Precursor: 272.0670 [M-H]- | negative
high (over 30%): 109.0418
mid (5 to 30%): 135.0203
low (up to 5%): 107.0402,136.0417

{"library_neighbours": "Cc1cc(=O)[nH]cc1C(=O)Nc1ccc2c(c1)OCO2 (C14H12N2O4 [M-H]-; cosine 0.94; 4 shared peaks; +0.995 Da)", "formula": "C13H11N3O4", "precursor_ion": "C13H10N3O4-", "fragments": "135.0203 C6H3N2O2-, 109.0418 C5H5N2O-", "rdbe": "10", "smiles": "c1cnc(NC(=O)Cc2ccccc2[N+](=O)[O-])c(O)c1", "instrument": "Bruker timsTOF Pro 2", "collision_energy": "40 eV", "ccs": "158.4"}
